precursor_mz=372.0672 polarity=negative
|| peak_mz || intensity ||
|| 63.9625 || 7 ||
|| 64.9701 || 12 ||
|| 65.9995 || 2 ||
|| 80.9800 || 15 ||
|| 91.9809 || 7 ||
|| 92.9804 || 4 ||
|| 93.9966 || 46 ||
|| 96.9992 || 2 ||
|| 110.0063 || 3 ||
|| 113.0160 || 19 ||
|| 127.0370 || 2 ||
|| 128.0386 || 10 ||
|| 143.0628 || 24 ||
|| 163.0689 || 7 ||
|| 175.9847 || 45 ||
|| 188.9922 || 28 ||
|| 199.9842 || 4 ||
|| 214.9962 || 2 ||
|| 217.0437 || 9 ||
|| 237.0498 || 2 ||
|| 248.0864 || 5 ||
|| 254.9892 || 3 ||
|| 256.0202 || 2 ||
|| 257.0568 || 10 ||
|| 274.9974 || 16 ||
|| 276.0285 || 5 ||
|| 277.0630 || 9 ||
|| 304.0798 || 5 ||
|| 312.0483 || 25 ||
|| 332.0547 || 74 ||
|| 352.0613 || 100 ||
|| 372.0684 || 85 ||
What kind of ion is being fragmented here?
[M-H]-
Monoisotopic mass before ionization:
373.0742
Elemental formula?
C12H18F3N3O3S2
Inferred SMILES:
CNS(=O)(=O)c1ccc(CNC(=O)C(C)N(C)CC(F)(F)F)s1
Which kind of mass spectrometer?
Bruker timsTOF Pro 2
Energy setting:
20/40/60 eV combined
CCS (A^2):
178.8
